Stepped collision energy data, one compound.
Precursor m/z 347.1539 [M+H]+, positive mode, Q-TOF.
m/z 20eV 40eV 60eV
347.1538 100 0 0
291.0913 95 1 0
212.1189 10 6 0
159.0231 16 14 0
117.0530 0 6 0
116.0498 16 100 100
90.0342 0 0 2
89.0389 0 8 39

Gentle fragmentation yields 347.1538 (C17H23N4O2S+) as the main ion, while stronger fragmentation makes 116.0498 (C8H6N+) the main ion.
Chemical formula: C17H22N4O2S. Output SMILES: Cc1nn(Cc2cccc(C#N)c2)c(C)c1S(=O)(=O)NC(C)(C)C.
